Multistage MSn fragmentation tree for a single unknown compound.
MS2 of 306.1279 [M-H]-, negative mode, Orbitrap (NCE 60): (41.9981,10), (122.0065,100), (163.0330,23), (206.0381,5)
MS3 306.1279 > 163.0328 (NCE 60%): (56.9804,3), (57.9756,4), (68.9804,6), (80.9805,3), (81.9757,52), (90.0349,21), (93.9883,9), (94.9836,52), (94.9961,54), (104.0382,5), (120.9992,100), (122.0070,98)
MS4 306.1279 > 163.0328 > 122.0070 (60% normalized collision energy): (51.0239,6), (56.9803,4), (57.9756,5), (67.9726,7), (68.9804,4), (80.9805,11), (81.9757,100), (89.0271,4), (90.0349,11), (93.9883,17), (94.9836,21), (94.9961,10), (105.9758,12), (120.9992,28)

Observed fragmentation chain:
C15H20N3O2S- -(C7H13NO2)-> C8H7N2S- -(C2H3N)-> C6H4NS-
{"formula": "C15H21N3O2S", "smiles": "Cc1nc(-c2c[nH]c(C(=O)NC(C)(C)C(C)(C)O)c2)cs1"}
